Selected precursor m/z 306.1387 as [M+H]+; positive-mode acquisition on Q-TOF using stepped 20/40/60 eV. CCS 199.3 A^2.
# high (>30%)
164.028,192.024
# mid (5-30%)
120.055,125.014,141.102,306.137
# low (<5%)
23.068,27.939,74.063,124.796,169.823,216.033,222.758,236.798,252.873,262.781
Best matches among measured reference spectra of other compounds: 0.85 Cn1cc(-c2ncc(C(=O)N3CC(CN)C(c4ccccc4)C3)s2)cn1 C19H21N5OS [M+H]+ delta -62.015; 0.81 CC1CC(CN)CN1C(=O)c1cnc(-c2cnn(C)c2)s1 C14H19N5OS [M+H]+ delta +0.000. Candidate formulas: C14H19N5OS (+1.3 ppm), C11H17F2N5O3 (+4.8 ppm), C10H19N5O6 (-6.9 ppm), C16H17F2N3O (-8.3 ppm); 27 CHNOPSFCl formulas within 10 ppm. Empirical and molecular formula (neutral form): C14H19N5OS. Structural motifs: amide, primary amine, pyrrolidine, pyrazole, thiazole. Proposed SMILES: Cn1cc(-c2ncc(C(=O)N3CCC(C)(CN)C3)s2)cn1.
